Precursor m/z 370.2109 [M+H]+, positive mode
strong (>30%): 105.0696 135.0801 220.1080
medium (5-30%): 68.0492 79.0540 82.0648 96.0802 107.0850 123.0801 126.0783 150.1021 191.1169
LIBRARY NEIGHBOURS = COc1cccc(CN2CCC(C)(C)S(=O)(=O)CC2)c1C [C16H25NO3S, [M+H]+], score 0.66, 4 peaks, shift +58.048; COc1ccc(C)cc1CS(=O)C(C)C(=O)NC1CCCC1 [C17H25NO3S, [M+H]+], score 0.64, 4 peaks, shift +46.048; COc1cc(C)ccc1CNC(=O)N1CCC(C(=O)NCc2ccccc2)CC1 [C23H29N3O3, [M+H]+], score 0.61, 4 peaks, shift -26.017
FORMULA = C21H27N3O3
FRAGMENTS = 220.1080 C11H14N3O2+; 191.1169 C11H15N2O+; 135.0801 C9H11O+; 126.0783 C6H10N2O+; 123.0801 C8H11O+; 107.0850 C8H11+; 105.0696 C8H9+; 96.0802 C6H10N+
SMILES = C1CC2(c3nnc(C(C)C)o3)C1CCN2C(=O)COc1cc(C)ccc1C
INSTRUMENT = Orbitrap ID-X
COLLISION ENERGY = NCE 60
